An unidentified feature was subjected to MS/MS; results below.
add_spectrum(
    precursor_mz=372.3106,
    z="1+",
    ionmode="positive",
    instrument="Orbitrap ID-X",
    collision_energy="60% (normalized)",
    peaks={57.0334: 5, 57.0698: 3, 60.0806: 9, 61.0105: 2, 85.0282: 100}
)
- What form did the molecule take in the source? [M]+
- Any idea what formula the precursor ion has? C21H42NO4+
- Any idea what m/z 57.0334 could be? C3H5O+
- Substructure-indicative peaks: 85.0282 = acylcarnitine marker; 60.0806 = protonated trimethylamine; 57.0698 = butyl cation
- What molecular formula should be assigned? C21H42NO4+
- Natural-product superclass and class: Fatty acids; Fatty esters; Fatty acyl carnitines
- Can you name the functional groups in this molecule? carboxylic acid, ester, quaternary ammonium, long alkyl chain
- Structure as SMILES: CCCCCCCCCCCCCC(=O)OC(CC(=O)O)C[N+](C)(C)C
- Identity: Tetradecanoylcarnitine
- Natural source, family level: Hominidae
